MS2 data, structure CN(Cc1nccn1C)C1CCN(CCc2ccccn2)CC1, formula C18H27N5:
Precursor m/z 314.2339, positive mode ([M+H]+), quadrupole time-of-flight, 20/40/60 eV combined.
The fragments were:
            mass    Rel. Int. (%)
         84.0807               20
         95.0606               80
         96.0813               65
        106.0657               80
        117.0578               12
        135.0916               10
        146.0975               21
        161.1084               23
        178.1342               47
        189.1391              100
        221.1751               13
        314.2349               89
